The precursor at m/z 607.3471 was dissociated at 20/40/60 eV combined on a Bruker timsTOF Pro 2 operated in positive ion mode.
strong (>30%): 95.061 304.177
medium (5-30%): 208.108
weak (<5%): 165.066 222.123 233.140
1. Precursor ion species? [2M+H]+
2. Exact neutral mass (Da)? 303.1695
3. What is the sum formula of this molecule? C15H21N5O2
4. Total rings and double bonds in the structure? 8
5. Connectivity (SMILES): CCN(Cc1cnn(C)c1)C(=O)c1nn2c(c1C)OCCC2
6. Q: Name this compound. N-ethyl-3-methyl-N-[(1-methyl-1H-pyrazol-4-yl)methyl]-5H,6H,7H-pyrazolo[3,2-b][1,3]oxazine-2-carboxamide
